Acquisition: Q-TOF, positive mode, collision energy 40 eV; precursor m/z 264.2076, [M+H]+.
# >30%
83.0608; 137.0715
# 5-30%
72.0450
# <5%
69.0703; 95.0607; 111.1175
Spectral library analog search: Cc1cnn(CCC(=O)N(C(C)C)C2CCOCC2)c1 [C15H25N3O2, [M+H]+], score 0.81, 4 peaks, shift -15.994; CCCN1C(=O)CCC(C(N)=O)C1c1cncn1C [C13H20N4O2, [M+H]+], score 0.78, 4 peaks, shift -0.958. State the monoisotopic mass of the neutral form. 263.1998. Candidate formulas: C15H25N3O (+2.1 ppm), C12H26FN3O2 (-2.2 ppm), C13H30NO2P (-4.2 ppm), C14H30ClNO (-4.8 ppm); 5 CHNOPSFCl formulas within 10 ppm. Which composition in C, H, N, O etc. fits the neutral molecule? C15H25N3O. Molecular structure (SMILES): Cc1cnn(CCC(=O)NC2(C)CCCCCC2)c1.
